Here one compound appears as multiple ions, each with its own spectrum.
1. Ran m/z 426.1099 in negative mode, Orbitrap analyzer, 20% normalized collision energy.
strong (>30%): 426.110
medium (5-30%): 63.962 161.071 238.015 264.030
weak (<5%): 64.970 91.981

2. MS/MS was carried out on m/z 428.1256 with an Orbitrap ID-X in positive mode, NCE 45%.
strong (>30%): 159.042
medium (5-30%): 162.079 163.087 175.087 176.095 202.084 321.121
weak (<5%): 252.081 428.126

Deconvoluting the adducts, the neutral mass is 427.1172 from 426.1099 as [M-H]-, 427.1183 from 428.1256 as [M+H]+.
1. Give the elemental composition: C19H20F3N3O3S
2. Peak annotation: from the [M-H]- precursor, 63.962 O2S-
3. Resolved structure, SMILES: Cc1nn(CCNS(=O)(=O)Cc2ccc(C(F)(F)F)cc2)c(C)c1-c1ccco1
